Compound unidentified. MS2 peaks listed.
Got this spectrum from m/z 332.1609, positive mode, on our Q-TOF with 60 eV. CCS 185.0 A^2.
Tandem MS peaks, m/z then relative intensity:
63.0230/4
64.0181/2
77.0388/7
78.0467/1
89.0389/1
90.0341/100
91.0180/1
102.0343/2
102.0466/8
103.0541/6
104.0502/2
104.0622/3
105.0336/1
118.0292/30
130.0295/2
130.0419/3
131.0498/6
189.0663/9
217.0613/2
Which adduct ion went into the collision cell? [M+H]+. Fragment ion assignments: 189.0663 C10H9N2O2+, 131.0498 C9H7O+, 118.0292 C7H4NO+, 90.0341 C6H4N+, 77.0388 C6H5+. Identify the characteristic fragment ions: 77.0388 = phenyl. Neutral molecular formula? C17H21N3O4. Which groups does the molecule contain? amide, methoxy, benzene ring. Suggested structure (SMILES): n1nc(COC)oc1-c1cccc(C(=O)N2CCOCC(C)C2)c1.
